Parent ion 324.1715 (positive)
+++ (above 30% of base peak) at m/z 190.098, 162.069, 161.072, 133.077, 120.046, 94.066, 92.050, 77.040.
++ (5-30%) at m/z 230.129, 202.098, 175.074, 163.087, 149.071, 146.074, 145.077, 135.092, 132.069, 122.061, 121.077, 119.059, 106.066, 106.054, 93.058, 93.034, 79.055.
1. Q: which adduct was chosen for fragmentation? [M+H]+
2. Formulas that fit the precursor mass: C19H21N3O2 (+2.6 ppm), C14H19F2N7 (-8.6 ppm), C13H26ClN3O4 (+9.4 ppm); 29 CHNOPSFCl formulas within 10 ppm
3. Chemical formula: C19H21N3O2
4. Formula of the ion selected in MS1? C19H22N3O2+
5. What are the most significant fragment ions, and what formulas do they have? 190.098 C10H12N3O+; 163.087 C9H11N2O+; 162.069 C8H8N3O+; 161.072 C9H9N2O+; 146.074 C10H10O+; 145.077 C9H9N2+; 133.077 C8H9N2+; 77.040 C6H5+
6. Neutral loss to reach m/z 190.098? C9H10O
7. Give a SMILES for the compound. Cc1ncc(C(=O)N2CCC(Oc3ccccc3)C2)c(C2CC2)n1
8. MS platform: Bruker timsTOF Pro 2
9. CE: 60 eV
10. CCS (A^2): 177.2
